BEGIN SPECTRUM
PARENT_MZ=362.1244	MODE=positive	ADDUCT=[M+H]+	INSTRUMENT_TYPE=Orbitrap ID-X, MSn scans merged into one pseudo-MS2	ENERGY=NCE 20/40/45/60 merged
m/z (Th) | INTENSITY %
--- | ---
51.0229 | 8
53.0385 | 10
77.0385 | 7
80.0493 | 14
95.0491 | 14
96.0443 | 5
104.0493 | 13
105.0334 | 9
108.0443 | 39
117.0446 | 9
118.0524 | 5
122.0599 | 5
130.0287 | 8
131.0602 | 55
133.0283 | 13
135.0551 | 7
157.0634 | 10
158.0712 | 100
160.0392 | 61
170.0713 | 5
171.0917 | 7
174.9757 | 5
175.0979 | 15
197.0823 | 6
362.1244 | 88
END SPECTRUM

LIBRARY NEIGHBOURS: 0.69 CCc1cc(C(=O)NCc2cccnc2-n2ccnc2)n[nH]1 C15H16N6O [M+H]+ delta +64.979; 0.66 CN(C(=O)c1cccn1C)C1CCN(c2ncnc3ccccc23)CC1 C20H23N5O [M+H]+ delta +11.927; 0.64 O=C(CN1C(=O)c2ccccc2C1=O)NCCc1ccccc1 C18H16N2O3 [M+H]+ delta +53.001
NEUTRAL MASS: 361.1175
FORMULA: C19H15N5O3
SMILES: O=C(CN1C(=O)c2ccccc2C1=O)NCc1cccnc1-n1ccnc1
